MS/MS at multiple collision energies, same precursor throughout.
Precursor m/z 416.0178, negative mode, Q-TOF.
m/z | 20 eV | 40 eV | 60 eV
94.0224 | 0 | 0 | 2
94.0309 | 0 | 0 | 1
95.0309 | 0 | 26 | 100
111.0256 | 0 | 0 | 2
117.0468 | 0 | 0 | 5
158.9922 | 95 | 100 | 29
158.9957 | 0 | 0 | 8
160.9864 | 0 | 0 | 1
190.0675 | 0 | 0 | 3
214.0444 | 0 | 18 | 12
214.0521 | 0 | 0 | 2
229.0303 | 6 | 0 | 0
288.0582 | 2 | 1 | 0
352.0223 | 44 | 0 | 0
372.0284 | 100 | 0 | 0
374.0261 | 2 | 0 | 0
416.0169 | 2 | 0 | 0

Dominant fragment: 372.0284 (C17H11FN3O2S2-) at low energy, 95.0309 (C6H4F-) at high energy.
Question: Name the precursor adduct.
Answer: [M-H]-
Question: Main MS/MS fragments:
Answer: 372.0284 C17H11FN3O2S2-, 352.0223 C17H10N3O2S2-, 214.0444 C11H8N3S-, 158.9922 C6H4FO2S-, 95.0309 C6H4F-
Question: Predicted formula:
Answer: C18H12FN3O4S2
Question: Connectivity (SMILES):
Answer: c1(F)ccc(S(=O)(=O)Nc2ccc(-c3cn4ccsc4n3)cc2)cc1C(=O)O
